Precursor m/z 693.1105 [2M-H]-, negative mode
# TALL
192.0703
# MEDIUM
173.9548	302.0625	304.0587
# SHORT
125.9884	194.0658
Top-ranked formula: C14H18ClNO5S. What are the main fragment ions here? 302.0625 C13H17ClNO3S-; 192.0703 C7H14NO3S-. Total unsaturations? 6. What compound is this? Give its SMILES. CC1CCN(S(=O)(=O)c2cc(Cl)cc(C(=O)O)c2)CC(C)O1. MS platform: Bruker timsTOF Pro 2. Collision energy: 60 eV. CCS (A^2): 249.6.
